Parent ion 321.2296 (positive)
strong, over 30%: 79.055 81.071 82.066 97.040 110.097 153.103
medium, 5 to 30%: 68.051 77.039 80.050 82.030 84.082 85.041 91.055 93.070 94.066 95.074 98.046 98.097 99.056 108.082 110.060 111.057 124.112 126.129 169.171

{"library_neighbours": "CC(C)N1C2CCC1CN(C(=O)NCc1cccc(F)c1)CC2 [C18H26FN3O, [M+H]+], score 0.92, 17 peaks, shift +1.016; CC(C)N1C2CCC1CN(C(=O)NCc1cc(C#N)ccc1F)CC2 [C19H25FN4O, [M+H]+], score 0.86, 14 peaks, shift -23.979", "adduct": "[M+H]+", "formula": "C17H28N4O2", "precursor_ion": "C17H29N4O2+", "fragments": "153.103 C8H13N2O+, 97.040 C4H5N2O+, 82.066 C5H8N+", "groups": "tertiary amine; urea; pyrrolidine", "smiles": "CCc1cc(CNC(=O)N2CCC3CCC(C2)N3C(C)C)on1", "instrument": "Bruker timsTOF Pro 2", "collision_energy": "60 eV"}
